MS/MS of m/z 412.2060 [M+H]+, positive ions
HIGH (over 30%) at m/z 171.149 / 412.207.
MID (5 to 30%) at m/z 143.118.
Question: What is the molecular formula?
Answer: C23H29N3O2S
Question: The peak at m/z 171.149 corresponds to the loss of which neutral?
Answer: C14H11NOS
Question: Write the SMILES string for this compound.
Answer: CC(=O)c1ccc2c(c1)N(CCCN1CCN(CCO)CC1)c1ccccc1S2
Question: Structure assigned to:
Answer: Acetophenazine
Question: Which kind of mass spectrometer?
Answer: Orbitrap ID-X
Question: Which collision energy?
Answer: NCE 20
